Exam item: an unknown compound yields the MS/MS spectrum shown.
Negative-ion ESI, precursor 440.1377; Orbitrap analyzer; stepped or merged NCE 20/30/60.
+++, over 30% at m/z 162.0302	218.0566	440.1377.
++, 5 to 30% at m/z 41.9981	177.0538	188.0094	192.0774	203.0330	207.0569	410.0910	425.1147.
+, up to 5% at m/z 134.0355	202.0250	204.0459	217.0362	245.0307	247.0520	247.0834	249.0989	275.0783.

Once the [M-H]- adduct is accounted for, M = 440.1377 + 1.0073 = 441.1450 Da.
Mass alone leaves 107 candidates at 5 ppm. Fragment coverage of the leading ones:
C21H20FN5O5 +0.3 ppm, 100%
C19H22F3N5O2S +0.8 ppm, 100%
C17H25ClN7O3P +1.1 ppm, 99%
C18H24ClF4N3O3 +1.7 ppm, 99%
C13H24FN7O7S +1.8 ppm, 100%
Rather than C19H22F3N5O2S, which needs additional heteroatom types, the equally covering C21H20FN5O5 is selected (+0.3 ppm, RDBE 14).
Fragment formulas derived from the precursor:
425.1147 C20H16FN5O5-, loss of a methyl radical (CH3)
410.0910 C19H13FN5O5-, loss of C2H6
275.0783 C12H11N4O4-, loss of C9H8FNO
249.0989 C11H13N4O3-, loss of C10H6FNO2
218.0566 C10H8N3O3-, loss of C11H11FN2O2
203.0330 C9H5N3O3-, loss of C12H14FN2O2
192.0774 C9H10N3O2-, loss of C12H9FN2O3
177.0538 C8H7N3O2-, loss of C13H12FN2O3
41.9981 CNO-, loss of C20H19FN4O4; cyanate
Annotation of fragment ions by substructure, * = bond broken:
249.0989 *N(*)CC(=O)Nc1nc2cc(OC)c(OC)cc2[nH]1
218.0566 *C(=O)Nc1nc2cc(OC)c(OC)cc2[nH]1
192.0774 *Nc1nc2cc(OC)c(OC)cc2[nH]1
Output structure C1(=O)N(CC(=O)Nc2nc3cc(OC)c(OC)cc3[nH]2)C(=O)NC1(C)c1ccc(F)cc1, formula C21H20FN5O5.
